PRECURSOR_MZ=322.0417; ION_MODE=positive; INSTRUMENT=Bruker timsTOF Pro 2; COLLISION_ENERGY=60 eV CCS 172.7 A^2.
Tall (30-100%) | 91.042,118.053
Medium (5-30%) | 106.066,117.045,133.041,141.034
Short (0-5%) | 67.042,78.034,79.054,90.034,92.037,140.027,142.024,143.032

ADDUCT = [M+H]+
FORMULA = C14H12ClN3O2S
NAME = N-(4-chloro-2-methylphenyl)-1H-pyrrolo[2,3-b]pyridine-3-sulfonamide
SMILES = c1cc(NS(=O)(=O)c2c[nH]c3ncccc23)c(C)cc1Cl
